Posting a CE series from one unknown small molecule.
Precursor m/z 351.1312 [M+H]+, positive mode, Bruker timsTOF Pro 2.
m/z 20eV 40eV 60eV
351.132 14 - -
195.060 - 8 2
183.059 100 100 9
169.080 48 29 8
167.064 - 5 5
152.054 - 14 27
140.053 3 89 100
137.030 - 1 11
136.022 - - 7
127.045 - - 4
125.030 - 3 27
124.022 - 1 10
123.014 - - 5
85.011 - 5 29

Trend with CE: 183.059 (C8H11N2OS+) dominant early, 140.053 (C7H10NS+) dominant late.
- Peak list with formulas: 183.059 C8H11N2OS+; 169.080 C8H13N2S+; 152.054 C8H10NS+; 140.053 C7H10NS+; 137.030 C7H7NS+; 125.030 C6H7NS+; 124.022 C6H6NS+
- What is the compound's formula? C16H22N4OS2
- Compound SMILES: CCc1nc(CCNC(=O)N2CCC(c3nccs3)CC2)cs1
